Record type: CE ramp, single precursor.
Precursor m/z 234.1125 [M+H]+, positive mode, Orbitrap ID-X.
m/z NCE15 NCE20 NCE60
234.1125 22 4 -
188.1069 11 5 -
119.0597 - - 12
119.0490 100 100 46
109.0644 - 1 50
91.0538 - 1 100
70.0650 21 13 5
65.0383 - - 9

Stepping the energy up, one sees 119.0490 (C8H7O+) lose its lead to 91.0538 (C7H7+).
{"formula": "C13H15NO3", "smiles": "Cc1cccc(C(=O)N2CCCC2C(=O)O)c1"}
